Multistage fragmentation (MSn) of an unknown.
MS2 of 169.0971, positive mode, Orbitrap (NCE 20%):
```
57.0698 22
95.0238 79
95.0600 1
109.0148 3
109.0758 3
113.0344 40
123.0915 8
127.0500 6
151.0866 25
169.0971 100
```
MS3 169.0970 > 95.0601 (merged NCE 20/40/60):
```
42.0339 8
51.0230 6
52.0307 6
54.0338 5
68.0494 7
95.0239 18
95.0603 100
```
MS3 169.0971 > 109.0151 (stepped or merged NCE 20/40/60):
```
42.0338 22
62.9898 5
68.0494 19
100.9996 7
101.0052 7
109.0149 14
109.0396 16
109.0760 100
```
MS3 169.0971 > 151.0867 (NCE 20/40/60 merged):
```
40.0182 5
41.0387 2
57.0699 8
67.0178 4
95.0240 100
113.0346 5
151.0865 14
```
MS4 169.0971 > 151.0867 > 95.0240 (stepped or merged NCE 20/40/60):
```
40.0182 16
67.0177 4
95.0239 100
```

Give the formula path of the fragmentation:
C8H13N2O2+ -(C3H6O2)-> C5H7N2+
C8H13N2O2+ -(C3H10N)-> C5H3NO2+
C8H13N2O2+ -(H2O)-> C8H11N2O+ -(C4H8)-> C4H3N2O+
{"adduct": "[M+H]+", "formula": "C8H12N2O2", "smiles": "CCC(C)n1ccc(C(=O)O)n1"}
